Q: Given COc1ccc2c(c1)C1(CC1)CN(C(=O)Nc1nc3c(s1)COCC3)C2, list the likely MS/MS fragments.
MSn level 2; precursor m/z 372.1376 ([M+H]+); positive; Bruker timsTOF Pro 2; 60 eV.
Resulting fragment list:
s (>30%): 158.073	153.012	115.055
m (5-30%): 183.023	173.095	160.076	157.065	145.065	143.049	142.077	141.070	130.077	129.070	128.062
w (<5%): 188.107	143.085	131.049	127.054	121.065	91.055
